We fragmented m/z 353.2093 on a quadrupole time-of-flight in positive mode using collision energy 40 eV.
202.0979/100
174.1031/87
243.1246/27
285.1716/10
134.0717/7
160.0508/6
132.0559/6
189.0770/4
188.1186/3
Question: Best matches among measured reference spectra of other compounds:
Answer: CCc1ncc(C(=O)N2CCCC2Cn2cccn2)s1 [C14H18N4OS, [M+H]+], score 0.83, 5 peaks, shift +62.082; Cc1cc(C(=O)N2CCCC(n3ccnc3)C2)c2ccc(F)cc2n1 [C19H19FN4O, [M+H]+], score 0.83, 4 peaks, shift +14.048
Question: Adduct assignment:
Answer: [M+H]+
Question: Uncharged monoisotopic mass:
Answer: 352.2012
Question: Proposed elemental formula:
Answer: C19H24N6O
Question: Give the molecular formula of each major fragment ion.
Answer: 285.1716 C16H21N4O+, 243.1246 C13H15N4O+, 202.0979 C11H12N3O+, 189.0770 C9H9N4O+, 174.1031 C10H12N3+, 160.0508 C8H6N3O+, 134.0717 C7H8N3+, 132.0559 C7H6N3+
Question: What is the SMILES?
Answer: Cc1cc(C(=O)N2CCCC(n3ccnc3)C2)c2cnn(C(C)C)c2n1
